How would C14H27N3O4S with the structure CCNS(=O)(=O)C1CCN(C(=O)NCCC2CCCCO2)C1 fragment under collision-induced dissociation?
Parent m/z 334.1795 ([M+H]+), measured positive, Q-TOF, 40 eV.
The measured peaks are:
strong (>30%): 179.085 141.103 98.097 70.065
medium (5-30%): 205.065 181.082 138.092 134.027 114.056 113.097 113.071 111.081 95.086 86.060
weak (<5%): 156.102 96.081 96.044 71.049 68.050 67.055
Collision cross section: 175.4
